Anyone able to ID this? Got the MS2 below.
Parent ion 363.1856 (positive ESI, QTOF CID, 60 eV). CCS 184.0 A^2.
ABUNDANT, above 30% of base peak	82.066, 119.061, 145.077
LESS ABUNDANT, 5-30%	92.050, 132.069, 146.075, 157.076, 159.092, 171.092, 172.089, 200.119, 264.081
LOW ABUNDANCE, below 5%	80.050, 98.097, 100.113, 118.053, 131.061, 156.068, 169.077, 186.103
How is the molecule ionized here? [M+H]+. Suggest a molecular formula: C18H26N4O2S. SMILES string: O=S(=O)(N1CCCCCC1)N1CCC(c2nc3ccccc3[nH]2)CC1.
